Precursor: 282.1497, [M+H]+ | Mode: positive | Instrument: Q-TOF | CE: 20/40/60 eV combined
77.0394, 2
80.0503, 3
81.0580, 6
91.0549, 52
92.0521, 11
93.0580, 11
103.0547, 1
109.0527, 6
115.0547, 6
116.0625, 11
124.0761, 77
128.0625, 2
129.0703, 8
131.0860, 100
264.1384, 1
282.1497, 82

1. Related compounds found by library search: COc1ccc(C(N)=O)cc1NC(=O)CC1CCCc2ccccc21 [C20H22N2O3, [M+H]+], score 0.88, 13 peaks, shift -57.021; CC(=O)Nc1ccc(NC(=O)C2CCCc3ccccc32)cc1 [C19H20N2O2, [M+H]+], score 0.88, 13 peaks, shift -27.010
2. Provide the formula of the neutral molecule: C18H19NO2
3. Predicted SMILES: COc1cccc(NC(=O)C2CCCc3ccccc32)c1
4. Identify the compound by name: N-(3-methoxyphenyl)-1,2,3,4-tetrahydronaphthalene-1-carboxamide
